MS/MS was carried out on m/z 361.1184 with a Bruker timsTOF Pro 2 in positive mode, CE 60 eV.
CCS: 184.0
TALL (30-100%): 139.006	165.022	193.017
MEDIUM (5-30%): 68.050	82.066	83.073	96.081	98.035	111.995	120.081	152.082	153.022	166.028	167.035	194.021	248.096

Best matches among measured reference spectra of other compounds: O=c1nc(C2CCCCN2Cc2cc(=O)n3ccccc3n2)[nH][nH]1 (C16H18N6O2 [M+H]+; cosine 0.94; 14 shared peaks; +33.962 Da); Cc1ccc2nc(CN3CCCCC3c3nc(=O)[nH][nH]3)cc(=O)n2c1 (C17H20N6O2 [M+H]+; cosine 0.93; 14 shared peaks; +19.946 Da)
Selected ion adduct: [M+H]+
Candidate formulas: C13H26ClFN2O2S2 (+0.8 ppm), C10H21FN4O7S (-1.0 ppm), C16H17ClN6O2 (+2.7 ppm), C8H22Cl2N10S (-4.3 ppm), C13H17FN4O7 (+8.3 ppm); 110 CHNOPSFCl formulas within 10 ppm
What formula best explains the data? C16H17ClN6O2
Canonical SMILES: O=c1nc(C2CCCCN2Cc2cc(=O)n3cc(Cl)ccc3n2)[nH][nH]1
